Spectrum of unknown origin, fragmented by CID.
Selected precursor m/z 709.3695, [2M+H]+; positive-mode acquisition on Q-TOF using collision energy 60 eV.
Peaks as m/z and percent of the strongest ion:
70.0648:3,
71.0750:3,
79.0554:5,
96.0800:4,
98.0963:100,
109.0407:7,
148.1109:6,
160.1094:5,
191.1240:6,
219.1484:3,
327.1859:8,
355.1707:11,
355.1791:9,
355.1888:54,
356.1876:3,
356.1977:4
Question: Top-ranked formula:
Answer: C18H22N6O2
Question: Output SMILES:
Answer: CN1CCC(n2nnc3c2CC(c2nc(-c4ccco4)no2)CC3)CC1
